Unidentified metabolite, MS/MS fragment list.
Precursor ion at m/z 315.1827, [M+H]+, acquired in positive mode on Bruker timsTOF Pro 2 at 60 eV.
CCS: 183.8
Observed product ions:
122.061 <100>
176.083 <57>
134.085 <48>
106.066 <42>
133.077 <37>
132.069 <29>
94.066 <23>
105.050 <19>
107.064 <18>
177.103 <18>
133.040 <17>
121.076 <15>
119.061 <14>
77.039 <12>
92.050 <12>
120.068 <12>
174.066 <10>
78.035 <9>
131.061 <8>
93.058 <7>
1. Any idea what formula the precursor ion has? C17H23N4O2+
2. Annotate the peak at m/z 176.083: C9H10N3O+
3. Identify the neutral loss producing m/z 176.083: C8H13NO
4. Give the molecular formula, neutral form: C17H22N4O2
5. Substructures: amide, aniline nitrogen, pyridine, morpholine
6. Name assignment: 1,5-dimethyl-N-{[6-(morpholin-4-yl)pyridin-3-yl]methyl}-1H-pyrrole-2-carboxamide
7. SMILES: Cc1ccc(C(=O)NCc2ccc(N3CCOCC3)nc2)n1C
